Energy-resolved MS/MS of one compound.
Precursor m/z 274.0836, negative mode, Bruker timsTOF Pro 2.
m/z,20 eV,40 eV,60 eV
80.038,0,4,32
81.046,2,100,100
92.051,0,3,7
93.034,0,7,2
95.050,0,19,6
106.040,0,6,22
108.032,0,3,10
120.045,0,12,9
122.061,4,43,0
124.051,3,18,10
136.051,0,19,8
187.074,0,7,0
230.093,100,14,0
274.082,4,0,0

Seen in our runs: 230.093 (C12H12N3O2-) tops the low-energy scan, 81.046 (C4H5N2-) tops the high-energy scan.
Q: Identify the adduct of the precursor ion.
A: [M-H]-
Q: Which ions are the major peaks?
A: 230.093 C12H12N3O2-; 136.051 C6H6N3O-; 124.051 C5H6N3O-; 122.061 C7H8NO-; 120.045 C7H6NO-; 95.050 C6H7O-; 81.046 C4H5N2-; 80.038 C4H4N2-
Q: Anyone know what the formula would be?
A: C13H13N3O4
Q: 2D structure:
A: Cc1ncc(C(=O)N2CCc3occc3C2C(=O)O)[nH]1
